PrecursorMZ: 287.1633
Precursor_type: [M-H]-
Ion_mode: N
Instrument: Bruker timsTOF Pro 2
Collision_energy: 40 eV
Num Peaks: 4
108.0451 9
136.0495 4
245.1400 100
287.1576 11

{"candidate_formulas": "C14H20N6O (+2.5 ppm), C12H25N4O2P (-3.2 ppm), C16H26F2S (-6.1 ppm), C9H20F4N6 (+7.0 ppm); 15 CHNOPSFCl formulas within 10 ppm", "formula": "C14H20N6O", "smiles": "Cn1cc(CCN2CCC(c3cc(O)nc(N)n3)C2)cn1"}
